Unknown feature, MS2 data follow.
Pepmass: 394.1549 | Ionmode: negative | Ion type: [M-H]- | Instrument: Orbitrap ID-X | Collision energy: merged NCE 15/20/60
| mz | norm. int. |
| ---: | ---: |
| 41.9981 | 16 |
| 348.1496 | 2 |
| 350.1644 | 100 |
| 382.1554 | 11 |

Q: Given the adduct [M-H]-, what is the neutral mass? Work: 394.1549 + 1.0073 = 395.1622 Da.
formula_candidates=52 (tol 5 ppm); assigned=C19H26ClN3O4; error=+2.5 ppm; rdbe=8
Fragment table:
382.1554 C18H25ClN3O4-, loss of C
350.1644 C18H25ClN3O2-, loss of carbon dioxide (CO2)
41.9981 CNO-, loss of C18H25ClN2O3; cyanate
Annotated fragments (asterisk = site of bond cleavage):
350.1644 *C(CC)(NC(=O)C1CCN(C(=O)N(C)C)CC1)c1ccc(Cl)cc1
Solution: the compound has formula C19H26ClN3O4 and SMILES CCC(NC(=O)C1CCN(C(=O)N(C)C)CC1)(C(=O)O)c1ccc(Cl)cc1.
